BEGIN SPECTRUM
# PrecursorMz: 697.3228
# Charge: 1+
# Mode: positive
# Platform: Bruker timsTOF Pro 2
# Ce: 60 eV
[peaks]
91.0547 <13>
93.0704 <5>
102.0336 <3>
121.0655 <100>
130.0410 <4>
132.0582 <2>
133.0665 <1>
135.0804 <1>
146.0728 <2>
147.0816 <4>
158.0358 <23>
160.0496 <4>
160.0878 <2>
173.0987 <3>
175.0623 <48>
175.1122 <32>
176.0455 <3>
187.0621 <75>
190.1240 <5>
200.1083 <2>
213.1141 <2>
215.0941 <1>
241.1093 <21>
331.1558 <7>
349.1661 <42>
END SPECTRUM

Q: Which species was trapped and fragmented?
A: [2M+H]+
Q: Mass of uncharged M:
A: 348.1586
Q: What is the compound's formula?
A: C20H20N4O2
Q: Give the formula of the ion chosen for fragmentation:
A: C40H41N8O4+
Q: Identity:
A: 3-[2-(2-methoxyphenyl)piperidine-1-carbonyl]-1,2,4-benzotriazine
Q: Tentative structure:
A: COc1ccccc1C1CCCCN1C(=O)c1nnc2ccccc2n1
